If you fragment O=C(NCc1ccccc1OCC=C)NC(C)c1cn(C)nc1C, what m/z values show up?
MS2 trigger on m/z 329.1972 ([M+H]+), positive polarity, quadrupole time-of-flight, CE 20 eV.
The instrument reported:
strong (>30%): 97.0762 123.0919 128.1073
medium (5-30%): 147.0802 166.0986 329.1982
weak (<5%): 91.0541 119.0843
CCS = 180.7
